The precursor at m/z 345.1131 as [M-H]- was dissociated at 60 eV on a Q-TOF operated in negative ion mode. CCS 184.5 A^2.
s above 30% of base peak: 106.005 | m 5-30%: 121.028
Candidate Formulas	C13H28FO3PS2 (+0.6 ppm), C17H19ClN4O2 (+2.1 ppm), C15H15F5N4 (-3.8 ppm), C12H20Cl2N8 (+4.6 ppm), C11H26N2O6S2 (-8.2 ppm); 89 CHNOPSFCl formulas within 10 ppm
Formula	C17H19ClN4O2
Fragments	106.005 C4N3O-
Smiles	Cc1nc(C#N)c(NCC(c2ccccc2Cl)N2CCOCC2)o1
Name	5-{[2-(2-chlorophenyl)-2-(morpholin-4-yl)ethyl]amino}-2-methyl-1,3-oxazole-4-carbonitrile
